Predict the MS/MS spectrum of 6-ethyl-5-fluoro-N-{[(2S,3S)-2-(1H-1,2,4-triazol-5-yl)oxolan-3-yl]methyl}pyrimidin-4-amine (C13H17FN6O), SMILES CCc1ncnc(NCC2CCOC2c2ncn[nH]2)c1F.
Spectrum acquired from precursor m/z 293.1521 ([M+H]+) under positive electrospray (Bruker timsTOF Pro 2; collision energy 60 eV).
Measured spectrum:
strong (>30%): 127.0546 142.0781 [C6H9FN3+]
medium (5-30%): 78.0345 82.0408 83.0495 [C5H7O+] 96.0202 [C3H2N3O+] 98.0362 [C3H4N3O+] 100.0436 112.0441 [C5H5FN2+] 122.0718 [C6H8N3+] 139.0547 154.0780 [C7H9FN3+]
